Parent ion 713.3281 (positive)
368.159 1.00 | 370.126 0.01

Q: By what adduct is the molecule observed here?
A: [2M+Na]+
Q: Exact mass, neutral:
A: 345.1689
Q: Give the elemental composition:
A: C18H23N3O4
Q: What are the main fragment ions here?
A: 368.159 C18H23N3NaO4+
Q: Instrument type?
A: Bruker timsTOF Pro 2
Q: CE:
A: 20 eV
Q: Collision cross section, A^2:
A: 255.0
